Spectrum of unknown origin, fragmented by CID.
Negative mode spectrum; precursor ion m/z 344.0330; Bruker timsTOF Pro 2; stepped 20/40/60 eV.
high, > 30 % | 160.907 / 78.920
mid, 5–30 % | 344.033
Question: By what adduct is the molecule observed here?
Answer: [M-H]-
Question: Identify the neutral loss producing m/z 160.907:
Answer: C10H17NO2
Question: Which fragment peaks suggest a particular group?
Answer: 78.920 = bromide
Question: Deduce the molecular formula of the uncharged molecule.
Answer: C14H20BrNO2S
Question: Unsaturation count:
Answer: 5
Question: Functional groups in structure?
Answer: amide, thiophene, aryl bromide
Question: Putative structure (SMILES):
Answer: CC(C)(CNC(=O)c1cc(Br)cs1)C1CCOCC1
